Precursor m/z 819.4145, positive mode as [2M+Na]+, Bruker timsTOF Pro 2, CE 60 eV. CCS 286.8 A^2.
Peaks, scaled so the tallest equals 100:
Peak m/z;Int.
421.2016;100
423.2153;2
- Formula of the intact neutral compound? C22H27FN4O2
